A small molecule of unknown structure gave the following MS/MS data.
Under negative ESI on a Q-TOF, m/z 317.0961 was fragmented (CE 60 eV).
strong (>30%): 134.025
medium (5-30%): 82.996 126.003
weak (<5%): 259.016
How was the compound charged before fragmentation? [M-H]-. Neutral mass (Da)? 318.1038. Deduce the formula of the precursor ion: C16H17N2O3S-. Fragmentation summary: 134.025 C7H4NO2-, 126.003 C5H4NOS-, 82.996 C4H3S-. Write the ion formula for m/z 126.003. C5H4NOS-. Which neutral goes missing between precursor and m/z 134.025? C9H13NOS. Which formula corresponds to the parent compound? C16H18N2O3S. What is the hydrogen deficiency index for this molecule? 9. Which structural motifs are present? amide, benzene ring, thiophene. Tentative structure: CC(C)(C)Oc1ccccc1NC(=O)c1cc(C(N)=O)cs1.
